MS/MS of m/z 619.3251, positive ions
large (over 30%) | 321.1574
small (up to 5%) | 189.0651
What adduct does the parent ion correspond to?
[2M+Na]+
Monoisotopic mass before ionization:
298.1681
Molecular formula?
C18H22N2O2
For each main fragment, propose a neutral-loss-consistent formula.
321.1574 C18H22N2NaO2+
Which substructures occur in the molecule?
amide; benzene ring; pyridine
Structure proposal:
c1(C(C)N(C)C(=O)c2c[nH]c(C)cc2=O)cc(C)ccc1C
Instrument:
Bruker timsTOF Pro 2
Collision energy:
40 eV
Collision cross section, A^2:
260.8
